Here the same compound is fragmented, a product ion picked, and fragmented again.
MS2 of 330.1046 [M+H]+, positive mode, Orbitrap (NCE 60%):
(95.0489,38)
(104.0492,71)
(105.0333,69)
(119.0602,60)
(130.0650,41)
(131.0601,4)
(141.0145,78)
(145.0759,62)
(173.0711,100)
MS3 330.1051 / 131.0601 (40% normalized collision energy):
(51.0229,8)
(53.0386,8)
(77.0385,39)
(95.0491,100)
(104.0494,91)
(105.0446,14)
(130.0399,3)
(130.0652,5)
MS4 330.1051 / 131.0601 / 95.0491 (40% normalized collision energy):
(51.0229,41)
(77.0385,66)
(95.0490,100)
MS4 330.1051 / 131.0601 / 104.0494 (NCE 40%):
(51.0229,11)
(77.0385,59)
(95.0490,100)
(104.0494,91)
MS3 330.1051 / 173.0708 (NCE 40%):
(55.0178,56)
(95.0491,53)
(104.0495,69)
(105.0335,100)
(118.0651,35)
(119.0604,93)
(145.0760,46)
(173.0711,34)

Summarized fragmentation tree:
C17H14F2N3O2+, minus C9H7F2NO2 gives C8H7N2+, minus CHN gives C7H6N+
C17H14F2N3O2+, minus C7H5F2NO gives C10H9N2O+
{"formula": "C17H13F2N3O2", "smiles": "O=C(NCCc1nnc(-c2ccccc2)o1)c1ccc(F)c(F)c1"}
